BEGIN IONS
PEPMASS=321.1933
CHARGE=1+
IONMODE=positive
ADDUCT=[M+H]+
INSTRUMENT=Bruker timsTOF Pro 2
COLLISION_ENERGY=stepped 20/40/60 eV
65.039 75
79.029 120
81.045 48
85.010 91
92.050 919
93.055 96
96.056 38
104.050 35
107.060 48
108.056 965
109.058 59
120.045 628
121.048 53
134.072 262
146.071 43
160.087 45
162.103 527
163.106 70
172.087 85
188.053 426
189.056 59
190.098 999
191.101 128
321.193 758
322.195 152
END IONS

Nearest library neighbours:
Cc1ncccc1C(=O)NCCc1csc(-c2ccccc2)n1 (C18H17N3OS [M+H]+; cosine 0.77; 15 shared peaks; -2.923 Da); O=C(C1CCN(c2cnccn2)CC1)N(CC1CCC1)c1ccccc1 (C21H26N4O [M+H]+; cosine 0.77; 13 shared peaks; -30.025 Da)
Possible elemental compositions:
C16H24N4O3 (+3.7 ppm), C16H24F4N2 (-4.8 ppm), C13H26ClFN6 (-9.8 ppm); 20 CHNOPSFCl formulas within 10 ppm
What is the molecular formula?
C16H24N4O3
Note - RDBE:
7
List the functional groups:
carboxylic acid; amide; piperidine
Structure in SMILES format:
CC(C)CC(NC(=O)C1CCN(c2cnccn2)CC1)C(=O)O
